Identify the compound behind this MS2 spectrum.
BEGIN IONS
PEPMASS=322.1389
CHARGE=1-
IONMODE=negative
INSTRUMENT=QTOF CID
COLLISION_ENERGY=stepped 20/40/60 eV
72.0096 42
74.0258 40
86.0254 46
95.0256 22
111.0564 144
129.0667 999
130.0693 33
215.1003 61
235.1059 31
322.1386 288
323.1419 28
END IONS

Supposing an [M-H]- ion, M works out to 322.1389 + 1.0073 = 323.1462 Da.
Taking C13H20F3N3O3 from the 36 candidates at 10 ppm (+1.5 ppm error, RDBE 4).
Main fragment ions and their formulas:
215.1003 C10H13F2N2O-, loss of C3H6FNO2
129.0667 C5H9N2O2-, loss of C8H10F3NO
111.0564 C5H7N2O-, loss of C8H12F3NO2
86.0254 C3H4NO2-, loss of C10H15F3N2O
72.0096 C2H2NO2-, loss of C11H17F3N2O
Possible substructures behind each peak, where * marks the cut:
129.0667 *N1CCOC(C(N)=O)C1
72.0096 *OC(*)C(N)=O
Best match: FC(F)(F)C(NC(=O)N1CCOC(C(N)=O)C1)C1CCCC1 [C13H20F3N3O3]
